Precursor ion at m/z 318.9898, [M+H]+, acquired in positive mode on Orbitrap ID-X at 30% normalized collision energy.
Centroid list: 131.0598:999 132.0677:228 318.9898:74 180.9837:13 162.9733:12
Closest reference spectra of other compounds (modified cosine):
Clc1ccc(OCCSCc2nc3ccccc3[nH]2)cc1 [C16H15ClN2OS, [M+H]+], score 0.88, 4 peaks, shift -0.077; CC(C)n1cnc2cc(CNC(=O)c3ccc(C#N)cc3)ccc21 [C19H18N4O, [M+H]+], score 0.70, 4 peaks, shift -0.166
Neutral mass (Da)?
317.9826
Top-ranked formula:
C14H11BrN2S
Top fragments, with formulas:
132.0677 C8H8N2+, 131.0598 C8H7N2+
Structure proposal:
c1cccc2nc(CSc3ccc(Br)cc3)cn12
